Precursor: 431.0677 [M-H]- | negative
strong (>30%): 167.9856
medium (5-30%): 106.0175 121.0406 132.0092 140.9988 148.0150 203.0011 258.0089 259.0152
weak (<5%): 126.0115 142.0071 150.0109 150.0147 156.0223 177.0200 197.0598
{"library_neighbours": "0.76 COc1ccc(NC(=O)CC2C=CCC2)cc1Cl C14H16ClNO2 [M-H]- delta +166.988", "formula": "C20H18Cl2N4O3", "fragments": "203.0011 C10H4ClN2O-; 167.9856 C7H3ClNO2-; 132.0092 C7H2NO2-; 126.0115 C6H5ClN-; 121.0406 C6H5N2O-", "name": "N-(5-chloro-2-methoxyphenyl)-2-{1-[1-(3-chlorophenyl)-1H-pyrazol-4-yl]-N-methylformamido}acetamide", "smiles": "COc1ccc(Cl)cc1NC(=O)CN(C)C(=O)c1cnn(-c2cccc(Cl)c2)c1", "instrument": "Bruker timsTOF Pro 2", "collision_energy": "60 eV", "ccs": "199.2"}
